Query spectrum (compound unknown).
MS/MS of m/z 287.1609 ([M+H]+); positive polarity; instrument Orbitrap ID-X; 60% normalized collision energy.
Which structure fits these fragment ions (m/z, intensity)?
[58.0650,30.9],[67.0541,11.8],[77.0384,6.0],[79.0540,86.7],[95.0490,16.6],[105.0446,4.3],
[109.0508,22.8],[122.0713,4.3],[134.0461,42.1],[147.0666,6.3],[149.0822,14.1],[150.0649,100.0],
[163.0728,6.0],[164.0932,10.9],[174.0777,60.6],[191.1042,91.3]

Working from [M+H]+: M = 287.1609 - 1.0073 = 286.1536 Da.
Formula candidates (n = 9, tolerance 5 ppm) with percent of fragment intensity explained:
C14H18N6O -2.0 ppm, 88%
C9H18F4N6 +2.5 ppm, 41%
C13H22N2O5 +2.6 ppm, 30%
C16H21F3O -2.9 ppm, 62%
m/z 134.0461 fits C14H18N6O (as C5H4N5+) and rules out C16H21F3O.
Consensus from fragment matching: C14H18N6O (-2.0 ppm error, RDBE 9).
Here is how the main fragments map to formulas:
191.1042 C8H11N6+, loss of C6H8O
174.0777 C8H8N5+, loss of C6H11NO
150.0649 C5H6N6+, loss of C9H13O
134.0461 C5H4N5+, loss of C9H15NO
95.0490 C6H7O+, loss of C8H12N6
79.0540 C6H7+, loss of C8H12N6O
77.0384 C6H5+, loss of C8H14N6O
67.0541 C5H7+, loss of C9H12N6O
58.0650 C3H8N+, loss of C11H11N5O
Putative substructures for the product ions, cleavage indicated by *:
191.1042 *n1cnc2c(NC3CC3)nc(N)nc21
174.0777 *c1nc(NC2CC2)c2ncn(*)c2n1
150.0649 *Nc1nc(N)nc2c1ncn2*
134.0461 *c1nc(N)nc2c1ncn2*
Matched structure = abacavir, C14H18N6O, Nc1nc(NC2CC2)c2ncn(C3C=CC(CO)C3)c2n1
Chemical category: Nucleoside and nucleotide analogues / Cyclopentyl nucleosides
